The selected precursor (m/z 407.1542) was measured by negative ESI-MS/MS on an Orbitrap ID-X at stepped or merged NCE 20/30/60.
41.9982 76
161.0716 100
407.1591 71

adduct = [M-H]-
candidate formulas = C20H26FN2O4P (+0.1 ppm), C22H24N4O2S (-1.3 ppm), C13H30ClFN4O5S (+1.3 ppm); 74 CHNOPSFCl formulas within 5 ppm
formula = C22H24N4O2S
precursor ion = C22H23N4O2S-
fragments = 161.0716 C9H9N2O-; 41.9982 CNO-
smiles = n1c(C(=O)NCCC(=O)NCc2cccnc2)csc1-c1ccc(C(C)C)cc1
